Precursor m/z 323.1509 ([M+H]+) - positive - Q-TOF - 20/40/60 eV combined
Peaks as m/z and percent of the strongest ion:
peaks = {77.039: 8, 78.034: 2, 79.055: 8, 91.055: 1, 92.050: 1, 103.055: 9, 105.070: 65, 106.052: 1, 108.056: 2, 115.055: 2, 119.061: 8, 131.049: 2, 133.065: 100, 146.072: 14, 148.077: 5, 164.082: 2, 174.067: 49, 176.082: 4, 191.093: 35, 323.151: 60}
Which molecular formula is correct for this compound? C18H18N4O2. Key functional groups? amide, benzene ring, pyrazole, pyrimidine. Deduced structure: Cc1cc2ncc(C(=O)NC3CCOc4ccccc43)c(C)n2n1. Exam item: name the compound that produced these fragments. N-(3,4-dihydro-2H-1-benzopyran-4-yl)-2,7-dimethylpyrazolo[1,5-a]pyrimidine-6-carboxamide.
